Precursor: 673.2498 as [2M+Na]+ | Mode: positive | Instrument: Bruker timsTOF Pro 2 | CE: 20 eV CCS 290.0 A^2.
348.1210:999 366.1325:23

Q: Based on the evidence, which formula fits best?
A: C19H19NO4
Q: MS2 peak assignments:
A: 348.1210 C19H19NNaO4+
